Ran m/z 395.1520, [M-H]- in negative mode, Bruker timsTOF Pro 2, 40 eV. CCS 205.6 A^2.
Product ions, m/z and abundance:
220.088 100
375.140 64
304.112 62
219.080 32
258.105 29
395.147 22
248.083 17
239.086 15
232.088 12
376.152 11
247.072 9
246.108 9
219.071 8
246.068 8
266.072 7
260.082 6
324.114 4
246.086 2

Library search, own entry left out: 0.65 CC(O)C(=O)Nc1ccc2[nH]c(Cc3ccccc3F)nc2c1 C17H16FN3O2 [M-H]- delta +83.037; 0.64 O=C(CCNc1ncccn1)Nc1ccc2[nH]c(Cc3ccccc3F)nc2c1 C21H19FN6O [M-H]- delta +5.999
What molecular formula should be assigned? C21H21FN4O3
Any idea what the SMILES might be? CC(=O)N1CC(OCC(=O)Nc2ccc3[nH]c(Cc4ccccc4F)nc3c2)C1
